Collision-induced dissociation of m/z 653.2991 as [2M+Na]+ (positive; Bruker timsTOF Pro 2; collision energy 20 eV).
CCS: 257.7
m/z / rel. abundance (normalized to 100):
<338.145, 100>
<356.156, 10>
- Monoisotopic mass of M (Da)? 315.1558
- Neutral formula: C15H20F3N3O
- Major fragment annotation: 338.145 C15H20F3N3NaO+
